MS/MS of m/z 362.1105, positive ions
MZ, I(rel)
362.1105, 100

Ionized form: [M+Na]+
Formula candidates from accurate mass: C12H18N7O3P (+1.2 ppm), C18H17N3O4 (-1.8 ppm), C10H19ClFN7O3 (-2.7 ppm), C18H20ClF2NO (+3.3 ppm), C11H17N9O2S (-3.9 ppm); 31 CHNOPSFCl formulas within 5 ppm
Which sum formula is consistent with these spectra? C18H17N3O4
Instrument: Orbitrap ID-X
Energy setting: NCE 20/45/60 merged
